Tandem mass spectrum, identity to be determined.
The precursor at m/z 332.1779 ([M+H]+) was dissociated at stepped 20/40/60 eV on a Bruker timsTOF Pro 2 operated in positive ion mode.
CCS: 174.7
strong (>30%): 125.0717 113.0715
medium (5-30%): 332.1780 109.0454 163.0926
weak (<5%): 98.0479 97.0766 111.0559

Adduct [M+H]+ -> M = 332.1779 - 1.0073 = 331.1706 Da
Candidate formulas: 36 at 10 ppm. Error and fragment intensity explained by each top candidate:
C15H23F2N3O3 -0.4 ppm, 100%
C18H22FN3O2 +3.1 ppm, 100%
C15H26FN3O2S -7.1 ppm, 100%
C11H19F2N9O +7.7 ppm, 100%
Candidates C18H22FN3O2 and C15H23F2N3O3 share identical fragment coverage; final call C18H22FN3O2 (+3.1 ppm, RDBE 9).
Fragment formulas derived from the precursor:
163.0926 C11H12F+, loss of C7H11N3O2
113.0715 C5H9N2O+, loss of C13H14FNO
109.0454 C7H6F+, loss of C11H17N3O2; fluorobenzyl
98.0479 C4H6N2O+, loss of C14H17FNO
Structure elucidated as COc1nn(C)cc1CNC(=O)C1(c2cccc(F)c2)CCCC1; its formula is C18H22FN3O2.
